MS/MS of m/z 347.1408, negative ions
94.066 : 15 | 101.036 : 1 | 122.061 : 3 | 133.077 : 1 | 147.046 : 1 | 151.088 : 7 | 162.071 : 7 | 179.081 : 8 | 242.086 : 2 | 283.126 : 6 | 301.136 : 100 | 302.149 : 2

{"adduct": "[M+HCOO]-", "candidate_formulas": "C9H23FN4O4S (+0.6 ppm), C17H19FN2O2 (-1.5 ppm), C18H23O2P (-3.2 ppm), C14H20F2N2O3 (-5.3 ppm); 32 CHNOPSFCl formulas within 10 ppm", "formula": "C17H19FN2O2", "groups": "amide, alcohol, benzene ring, pyrrolidine, aryl fluoride", "smiles": "Cc1cc(C)c(C(=O)N2CC(O)CC2c2cccc(F)c2)[nH]1", "instrument": "Bruker timsTOF Pro 2", "collision_energy": "stepped 20/40/60 eV", "ccs": "180.2"}
